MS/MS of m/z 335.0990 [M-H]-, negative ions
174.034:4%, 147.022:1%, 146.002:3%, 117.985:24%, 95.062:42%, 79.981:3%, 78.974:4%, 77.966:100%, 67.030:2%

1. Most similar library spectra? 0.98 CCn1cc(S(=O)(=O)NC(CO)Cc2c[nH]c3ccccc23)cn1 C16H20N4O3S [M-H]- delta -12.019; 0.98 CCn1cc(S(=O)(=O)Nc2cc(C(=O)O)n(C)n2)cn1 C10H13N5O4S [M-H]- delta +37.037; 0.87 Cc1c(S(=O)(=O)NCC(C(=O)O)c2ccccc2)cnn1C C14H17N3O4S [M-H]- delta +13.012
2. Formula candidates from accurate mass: C15H17FN4O2S (+1.9 ppm), C13H19F2N2O4P (+3.6 ppm), C19H22Cl2O (+4.5 ppm), C18H22ClO2P (+5.0 ppm), C9H20Cl2F2N6O (+5.7 ppm); 84 CHNOPSFCl formulas within 10 ppm
3. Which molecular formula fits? C15H17FN4O2S
4. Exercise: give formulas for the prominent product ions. 174.034 C5H8N3O2S-; 95.062 C5H7N2-; 78.974 HNO2S-; 77.966 NO2S-
5. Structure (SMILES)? CCn1cc(S(=O)(=O)NCCc2c[nH]c3ccc(F)cc23)cn1
6. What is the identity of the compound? 1-ethyl-N-[2-(5-fluoro-1H-indol-3-yl)ethyl]-1H-pyrazole-4-sulfonamide
7. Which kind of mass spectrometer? Bruker timsTOF Pro 2
8. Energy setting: 60 eV
9. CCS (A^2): 167.2
